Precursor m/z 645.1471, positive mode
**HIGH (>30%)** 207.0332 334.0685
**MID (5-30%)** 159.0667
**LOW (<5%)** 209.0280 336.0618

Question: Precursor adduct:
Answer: [2M+Na]+
Question: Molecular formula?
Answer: C15H15F2NO2S
Question: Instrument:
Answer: Bruker timsTOF Pro 2
Question: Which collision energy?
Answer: 40 eV
Question: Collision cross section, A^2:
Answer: 232.7
